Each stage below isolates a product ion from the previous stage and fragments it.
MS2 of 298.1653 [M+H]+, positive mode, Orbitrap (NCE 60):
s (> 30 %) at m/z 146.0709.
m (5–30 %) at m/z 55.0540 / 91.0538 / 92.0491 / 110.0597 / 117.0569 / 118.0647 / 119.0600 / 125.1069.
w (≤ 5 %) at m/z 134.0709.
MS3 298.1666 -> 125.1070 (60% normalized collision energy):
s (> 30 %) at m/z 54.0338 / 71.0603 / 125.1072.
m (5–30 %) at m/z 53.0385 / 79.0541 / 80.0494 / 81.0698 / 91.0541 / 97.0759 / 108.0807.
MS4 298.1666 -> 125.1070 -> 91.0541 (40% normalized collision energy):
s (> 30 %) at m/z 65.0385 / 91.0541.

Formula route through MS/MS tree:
C16H20N5O+ -(C9H7N3O)-> C7H13N2+ -(H6N2)-> C7H7+
1. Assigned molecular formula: C16H19N5O
2. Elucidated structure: Cc1cnc2c(cnn2Cc2nc(C3CCCCC3)no2)c1
